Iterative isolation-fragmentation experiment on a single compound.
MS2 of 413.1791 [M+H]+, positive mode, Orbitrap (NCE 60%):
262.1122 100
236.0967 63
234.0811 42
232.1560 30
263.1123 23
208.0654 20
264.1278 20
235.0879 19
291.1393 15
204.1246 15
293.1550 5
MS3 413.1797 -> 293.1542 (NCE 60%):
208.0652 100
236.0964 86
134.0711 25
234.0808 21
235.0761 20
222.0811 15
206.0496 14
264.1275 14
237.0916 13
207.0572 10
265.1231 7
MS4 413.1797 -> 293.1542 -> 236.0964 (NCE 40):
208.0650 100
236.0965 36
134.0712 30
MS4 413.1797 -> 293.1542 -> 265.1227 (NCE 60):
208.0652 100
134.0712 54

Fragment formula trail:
C17H29N6O2S2+ -(C4H8O2S)-> C13H21N6S+ -(C3H7N)-> C10H14N5S+
C17H29N6O2S2+ -(C4H8O2S)-> C13H21N6S+ -(C2H4)-> C11H17N6S+
{"formula": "C17H28N6O2S2", "smiles": "CCCCS(=O)(=O)N1CCc2c(c(-c3nnc(SCC)n3CC)nn2C)C1"}
